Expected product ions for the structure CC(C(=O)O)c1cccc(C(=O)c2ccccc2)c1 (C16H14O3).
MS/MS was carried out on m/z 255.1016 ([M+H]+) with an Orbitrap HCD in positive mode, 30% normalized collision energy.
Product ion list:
#1 105.0331[100]
#2 209.0960[68]
#3 177.0546[18]
#4 194.0727[8]
#5 95.0488[6]
#6 131.0489[4]
